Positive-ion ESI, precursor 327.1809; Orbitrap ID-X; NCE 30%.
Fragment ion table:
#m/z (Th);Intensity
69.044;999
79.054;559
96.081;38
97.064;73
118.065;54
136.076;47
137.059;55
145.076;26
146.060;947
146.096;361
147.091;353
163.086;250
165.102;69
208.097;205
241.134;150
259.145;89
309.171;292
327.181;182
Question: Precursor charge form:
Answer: [M+H]+
Question: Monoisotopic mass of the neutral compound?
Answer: 326.1743
Question: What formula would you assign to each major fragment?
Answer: 309.171 C18H21N4O+; 259.145 C15H19N2O2+; 241.134 C15H17N2O+; 163.086 C9H11N2O+; 147.091 C9H11N2+; 146.060 C9H8NO+; 79.054 C6H7+; 69.044 C3H5N2+
Question: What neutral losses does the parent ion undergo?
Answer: H2O (water) to 309.171
Question: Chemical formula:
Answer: C18H22N4O2
Question: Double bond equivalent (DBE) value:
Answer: 10
Question: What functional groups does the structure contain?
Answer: amide, alcohol, pyridine, pyrazole
Question: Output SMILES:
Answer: c1ccnn1CC1CC(O)C(NC(=O)c2ccnc3c2CCC3)C1
